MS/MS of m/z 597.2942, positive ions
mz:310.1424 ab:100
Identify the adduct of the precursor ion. [2M+Na]+. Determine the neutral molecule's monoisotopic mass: 287.1521. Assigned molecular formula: C17H21NO3. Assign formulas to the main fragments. 310.1424 C17H21NNaO3+. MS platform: Bruker timsTOF Pro 2. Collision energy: 60 eV. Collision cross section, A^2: 225.7.
